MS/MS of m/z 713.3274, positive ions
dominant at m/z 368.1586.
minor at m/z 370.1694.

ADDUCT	[2M+Na]+
FORMULA	C18H23N3O4
INSTRUMENT	Bruker timsTOF Pro 2
COLLISION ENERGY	40 eV
CCS	252.2
